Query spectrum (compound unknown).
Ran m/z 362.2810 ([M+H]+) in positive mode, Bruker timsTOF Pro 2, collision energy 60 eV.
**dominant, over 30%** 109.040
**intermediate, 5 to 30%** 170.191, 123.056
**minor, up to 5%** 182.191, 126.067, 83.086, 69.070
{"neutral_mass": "361.2729", "precursor_ion": "C21H36N3O2+", "fragments": "170.191 C11H24N+; 123.056 C6H7N2O+; 109.040 C5H5N2O+", "formula": "C21H35N3O2", "rdbe": "6", "groups": "amide; piperidine; pyrazole", "smiles": "c1(C(=O)N2C(C)CC(C(C)(C)C)CC2C)cc(C)nn1C1CCOCC1"}
